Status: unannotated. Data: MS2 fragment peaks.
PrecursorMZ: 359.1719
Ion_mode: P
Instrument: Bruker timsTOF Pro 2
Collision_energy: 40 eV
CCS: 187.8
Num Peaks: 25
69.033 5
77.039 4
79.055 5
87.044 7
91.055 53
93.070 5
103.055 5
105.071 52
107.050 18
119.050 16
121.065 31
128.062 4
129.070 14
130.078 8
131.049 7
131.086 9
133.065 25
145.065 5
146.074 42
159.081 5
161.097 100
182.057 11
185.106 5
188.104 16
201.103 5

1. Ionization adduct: [M+H]+
2. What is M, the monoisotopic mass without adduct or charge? 358.1641
3. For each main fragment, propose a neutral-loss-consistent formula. 161.097 C11H13O+, 133.065 C9H9O+, 129.070 C10H9+, 121.065 C8H9O+, 119.050 C8H7O+, 107.050 C7H7O+, 105.071 C8H9+, 91.055 C7H7+
4. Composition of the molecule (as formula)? C18H22N4O4
5. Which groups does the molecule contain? amide; alcohol; methoxy; benzene ring
6. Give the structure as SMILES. COc1ccccc1C1(CNC(=O)c2cn(C3COCC3O)nn2)CC1
